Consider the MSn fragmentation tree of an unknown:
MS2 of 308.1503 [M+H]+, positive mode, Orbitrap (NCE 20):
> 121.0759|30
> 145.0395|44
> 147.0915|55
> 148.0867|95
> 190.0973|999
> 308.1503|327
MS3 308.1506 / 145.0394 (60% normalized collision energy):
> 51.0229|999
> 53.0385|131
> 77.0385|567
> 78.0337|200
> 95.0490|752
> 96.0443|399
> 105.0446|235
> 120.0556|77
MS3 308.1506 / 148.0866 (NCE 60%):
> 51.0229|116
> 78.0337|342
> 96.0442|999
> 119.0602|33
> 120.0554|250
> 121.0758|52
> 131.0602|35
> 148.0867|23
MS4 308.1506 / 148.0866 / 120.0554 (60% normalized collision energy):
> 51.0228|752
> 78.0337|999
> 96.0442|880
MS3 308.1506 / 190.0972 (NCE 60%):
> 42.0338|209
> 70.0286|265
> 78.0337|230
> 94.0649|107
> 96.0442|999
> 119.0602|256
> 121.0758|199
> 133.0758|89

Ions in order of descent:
C17H18N5O+, minus C9H13N3 gives C8H5N2O+
C17H18N5O+, minus C9H8N2O gives C8H10N3+, minus C2H4 gives C6H6N3+
C17H18N5O+, minus C7H6N2 gives C10H12N3O+
Identify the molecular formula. C17H17N5O. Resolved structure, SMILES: c1ccc(-c2noc(N3CCN(c4ccccn4)CC3)n2)cc1. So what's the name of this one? 1-(3-PHENYL-1,2,4-OXADIAZOL-5-YL)-4-(PYRIDIN-2-YL)PIPERAZINE.
